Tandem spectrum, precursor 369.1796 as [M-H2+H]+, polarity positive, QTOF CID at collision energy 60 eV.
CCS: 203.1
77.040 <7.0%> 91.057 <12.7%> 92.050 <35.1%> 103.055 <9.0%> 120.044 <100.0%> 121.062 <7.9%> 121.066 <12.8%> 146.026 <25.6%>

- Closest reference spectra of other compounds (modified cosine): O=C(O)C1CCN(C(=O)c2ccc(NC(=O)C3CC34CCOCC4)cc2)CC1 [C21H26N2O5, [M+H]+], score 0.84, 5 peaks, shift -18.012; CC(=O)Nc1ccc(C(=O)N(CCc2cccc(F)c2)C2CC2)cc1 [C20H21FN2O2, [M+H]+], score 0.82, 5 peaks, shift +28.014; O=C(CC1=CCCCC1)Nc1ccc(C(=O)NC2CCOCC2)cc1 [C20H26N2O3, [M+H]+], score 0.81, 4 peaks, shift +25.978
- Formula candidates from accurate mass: C14H31FN4O2S2 (+2.0 ppm), C21H26N2O4 (-3.5 ppm), C17H36ClO2PS (+4.7 ppm); 62 CHNOPSFCl formulas within 10 ppm
- What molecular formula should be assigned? C21H26N2O4
- What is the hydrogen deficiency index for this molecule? 10
- Molecular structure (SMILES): O=C(CC1=CCCCC1)Nc1ccc(C(=O)N2CCC(C(=O)O)CC2)cc1
